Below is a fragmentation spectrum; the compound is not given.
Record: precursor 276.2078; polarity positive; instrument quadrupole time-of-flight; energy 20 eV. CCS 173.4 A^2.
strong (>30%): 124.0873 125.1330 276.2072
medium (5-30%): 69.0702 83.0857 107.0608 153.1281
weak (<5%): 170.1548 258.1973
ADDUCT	[M+H]+
NEUTRAL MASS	275.1998
PRECURSOR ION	C16H26N3O+
FRAGMENTS	125.1330 C9H17+; 124.0873 C6H10N3+; 107.0608 C6H7N2+
FORMULA	C16H25N3O
RDBE	6
GROUPS	amide
NAME	3,3,5-trimethyl-N-[(1S)-1-(pyrazin-2-yl)ethyl]cyclohexane-1-carboxamide
SMILES	CC1CC(C(=O)NC(C)c2cnccn2)CC(C)(C)C1
